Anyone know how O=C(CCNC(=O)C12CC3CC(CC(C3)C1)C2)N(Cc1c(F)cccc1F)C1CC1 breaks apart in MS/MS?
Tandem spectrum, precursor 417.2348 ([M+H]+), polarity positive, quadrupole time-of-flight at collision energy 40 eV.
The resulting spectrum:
# ProductMz, intensity %, Ion
127.036, 7, C7H5F2+
135.117, 100, C10H15+
163.112, 9, C11H15O+
184.094, 14, C10H12F2N+
192.139, 2, 
234.150, 43, C14H20NO2+
238.105, 6, C13H14F2NO+
